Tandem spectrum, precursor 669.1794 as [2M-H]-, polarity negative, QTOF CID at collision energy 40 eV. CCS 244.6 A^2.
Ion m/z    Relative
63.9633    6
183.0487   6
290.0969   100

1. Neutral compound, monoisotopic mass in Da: 335.0940
2. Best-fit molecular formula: C15H17N3O4S
3. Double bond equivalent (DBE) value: 9
4. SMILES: N(Cc1ncccn1)S(=O)(=O)c1ccc(C(C)(C)C(=O)O)cc1
